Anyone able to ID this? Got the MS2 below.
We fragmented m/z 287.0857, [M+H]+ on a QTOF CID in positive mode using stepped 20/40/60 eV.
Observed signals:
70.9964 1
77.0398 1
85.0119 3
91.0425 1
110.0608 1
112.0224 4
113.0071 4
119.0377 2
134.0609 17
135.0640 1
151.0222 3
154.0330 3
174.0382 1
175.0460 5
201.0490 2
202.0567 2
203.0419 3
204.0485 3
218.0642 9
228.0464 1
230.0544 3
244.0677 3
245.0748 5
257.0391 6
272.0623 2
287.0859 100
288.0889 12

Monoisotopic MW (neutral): 286.0776. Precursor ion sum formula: C15H15N2O2S+. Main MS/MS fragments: 257.0391 C13H9N2O2S+, 245.0748 C13H13N2OS+, 244.0677 C13H12N2OS+. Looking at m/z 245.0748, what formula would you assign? C13H13N2OS+. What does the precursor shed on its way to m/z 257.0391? C2H6. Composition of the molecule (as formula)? C15H14N2O2S. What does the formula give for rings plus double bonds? 10. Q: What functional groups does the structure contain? methoxy, benzene ring, thiazole. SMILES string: COc1cccc(-c2nc(-c3c(C)noc3C)cs2)c1.
